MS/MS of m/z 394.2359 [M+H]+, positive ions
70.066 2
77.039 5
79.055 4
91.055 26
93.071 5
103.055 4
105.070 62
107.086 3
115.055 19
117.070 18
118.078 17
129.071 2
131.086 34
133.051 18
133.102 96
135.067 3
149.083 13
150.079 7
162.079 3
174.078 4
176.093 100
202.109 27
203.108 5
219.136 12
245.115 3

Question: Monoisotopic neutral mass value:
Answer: 393.2277
Question: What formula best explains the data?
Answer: C21H27N7O
Question: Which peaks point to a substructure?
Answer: 91.055 = benzyl/tropylium
Question: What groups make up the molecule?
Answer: urea; benzene ring; piperazine; pyrazole; pyrimidine
Question: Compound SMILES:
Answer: Cc1cc(C)cc(C(C)NC(=O)N2CCN(c3ncnc4c3cnn4C)CC2)c1
Question: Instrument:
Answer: Bruker timsTOF Pro 2
Question: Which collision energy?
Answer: 60 eV
Question: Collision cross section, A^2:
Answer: 184.9
